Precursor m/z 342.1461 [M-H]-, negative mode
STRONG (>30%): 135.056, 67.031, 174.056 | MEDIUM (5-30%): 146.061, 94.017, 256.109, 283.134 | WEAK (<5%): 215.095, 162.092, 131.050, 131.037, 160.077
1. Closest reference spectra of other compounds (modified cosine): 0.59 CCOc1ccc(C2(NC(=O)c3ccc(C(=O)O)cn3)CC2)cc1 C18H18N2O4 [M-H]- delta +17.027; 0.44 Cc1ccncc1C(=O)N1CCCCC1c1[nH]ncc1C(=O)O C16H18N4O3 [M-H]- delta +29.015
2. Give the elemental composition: C18H21N3O4
3. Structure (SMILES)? COc1ccc(C(=O)O)c2c1CN(C(=O)CC(C)n1cccn1)CC2
4. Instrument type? Bruker timsTOF Pro 2
5. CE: 40 eV
6. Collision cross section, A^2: 188.5
